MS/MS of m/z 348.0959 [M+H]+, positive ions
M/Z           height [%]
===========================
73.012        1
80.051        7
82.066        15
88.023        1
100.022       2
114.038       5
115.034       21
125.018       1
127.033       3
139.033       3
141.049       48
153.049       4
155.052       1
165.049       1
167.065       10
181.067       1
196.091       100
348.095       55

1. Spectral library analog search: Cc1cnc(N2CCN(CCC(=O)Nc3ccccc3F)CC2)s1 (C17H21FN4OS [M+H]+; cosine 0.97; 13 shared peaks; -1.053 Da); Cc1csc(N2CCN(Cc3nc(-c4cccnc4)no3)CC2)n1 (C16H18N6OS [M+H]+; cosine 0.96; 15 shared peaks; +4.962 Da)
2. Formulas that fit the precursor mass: C15H9N9O2 (+2.0 ppm), C15H17N5OS2 (+3.4 ppm), C15H11F6N3 (+8.4 ppm); 91 CHNOPSFCl formulas within 10 ppm
3. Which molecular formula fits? C15H17N5OS2
4. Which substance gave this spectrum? 1-(4-methyl-1,3-thiazol-2-yl)-4-{[3-(thiophen-3-yl)-1,2,4-oxadiazol-5-yl]methyl}piperazine
5. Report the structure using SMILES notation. Cc1csc(N2CCN(Cc3nc(-c4ccsc4)no3)CC2)n1
6. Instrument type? Bruker timsTOF Pro 2
7. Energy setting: stepped 20/40/60 eV
8. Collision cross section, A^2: 182.1
